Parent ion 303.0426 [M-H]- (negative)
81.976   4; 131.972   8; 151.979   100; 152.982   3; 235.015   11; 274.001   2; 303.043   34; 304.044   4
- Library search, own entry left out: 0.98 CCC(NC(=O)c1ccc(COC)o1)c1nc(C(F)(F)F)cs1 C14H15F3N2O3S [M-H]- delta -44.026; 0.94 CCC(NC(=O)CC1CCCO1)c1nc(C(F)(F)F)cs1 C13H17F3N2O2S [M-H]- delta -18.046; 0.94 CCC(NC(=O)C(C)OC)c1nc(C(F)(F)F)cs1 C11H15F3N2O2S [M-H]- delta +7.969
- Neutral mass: 304.0493
- Candidate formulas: C12H11F3N2O2S (+1.8 ppm), C9H10ClFN6O3 (+3.9 ppm), C8H14ClFN2O7 (+8.3 ppm); 72 CHNOPSFCl formulas within 10 ppm
- Composition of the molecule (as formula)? C12H11F3N2O2S
- Product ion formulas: 151.979 C4HF3NS-; 131.972 C4F2NS-; 81.976 C3NS-
- Substructures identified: amide, furan, thiazole, trifluoromethyl
- Name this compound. N-{1-[4-(trifluoromethyl)-1,3-thiazol-2-yl]propyl}furan-2-carboxamide
- Canonical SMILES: CCC(NC(=O)c1ccco1)c1nc(C(F)(F)F)cs1
- Which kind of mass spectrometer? Bruker timsTOF Pro 2
- Collision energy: 20 eV
- Collision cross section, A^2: 163.7
